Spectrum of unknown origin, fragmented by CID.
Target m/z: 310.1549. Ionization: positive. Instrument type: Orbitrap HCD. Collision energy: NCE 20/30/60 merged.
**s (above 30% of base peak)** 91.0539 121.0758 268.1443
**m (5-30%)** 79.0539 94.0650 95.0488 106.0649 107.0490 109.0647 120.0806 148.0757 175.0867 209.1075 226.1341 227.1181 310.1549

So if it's [M+H]+, the molecule itself is 310.1549 - 1.0073 = 309.1476 Da.
14 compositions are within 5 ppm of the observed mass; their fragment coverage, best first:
C18H19N3O2 -0.3 ppm, 100%
C8H17F2N9O2 +1.0 ppm, 100%
C11H16FN9O +4.7 ppm, 100%
Fragment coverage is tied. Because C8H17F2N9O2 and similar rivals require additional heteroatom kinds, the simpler C18H19N3O2 is chosen (-0.3 ppm; RDBE 11).
MS2 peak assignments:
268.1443 C16H18N3O+, loss of ketene (C2H2O)
226.1341 C14H16N3+, loss of C4H4O2
209.1075 C14H13N2+, loss of C4H7NO2
148.0757 C9H10NO+, loss of C9H10N2O
121.0758 C7H9N2+, loss of C11H11NO2
120.0806 C8H10N+, loss of C10H10N2O2
91.0539 C7H7+, loss of C11H13N3O2
79.0539 C6H7+, loss of C12H13N3O2
Structural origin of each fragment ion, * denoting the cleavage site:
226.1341 *N(*)c1ccc(N=Nc2ccccc2C)cc1C
209.1075 *c1ccc(N=Nc2ccccc2C)cc1C
121.0758 *N=Nc1ccccc1C
91.0539 *c1ccccc1C
Chemical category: Organoheterocyclic compounds / Azobenzenes
Answer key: Diacetazotol (C18H19N3O2); SMILES CC(=O)N(C(C)=O)c1ccc(N=Nc2ccccc2C)cc1C
